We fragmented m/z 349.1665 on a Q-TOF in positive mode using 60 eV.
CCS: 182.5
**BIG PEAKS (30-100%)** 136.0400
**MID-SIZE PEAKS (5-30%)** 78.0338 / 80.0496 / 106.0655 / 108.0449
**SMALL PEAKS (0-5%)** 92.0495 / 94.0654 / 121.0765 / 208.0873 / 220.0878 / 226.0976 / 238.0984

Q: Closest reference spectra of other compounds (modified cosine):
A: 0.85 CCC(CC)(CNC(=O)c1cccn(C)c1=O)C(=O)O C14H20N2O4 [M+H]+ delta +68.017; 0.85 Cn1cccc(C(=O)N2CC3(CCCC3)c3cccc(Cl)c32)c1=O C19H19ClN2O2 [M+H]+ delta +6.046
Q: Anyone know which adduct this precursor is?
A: [M+H]+
Q: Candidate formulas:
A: C13H25F4N2O2P (+0.7 ppm), C20H20N4O2 (+1.7 ppm), C15H20F4N4O (+5.5 ppm), C17H26F2O3S (+6.2 ppm), C9H26ClFN8OS (-8.8 ppm); 64 CHNOPSFCl formulas within 10 ppm
Q: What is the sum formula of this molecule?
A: C20H20N4O2
Q: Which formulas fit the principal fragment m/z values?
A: 136.0400 C7H6NO2+, 108.0449 C6H6NO+, 106.0655 C7H8N+
Q: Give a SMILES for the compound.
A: Cc1ccc(C(=O)Nc2ccccc2NCCc2ccccn2)c(=O)[nH]1
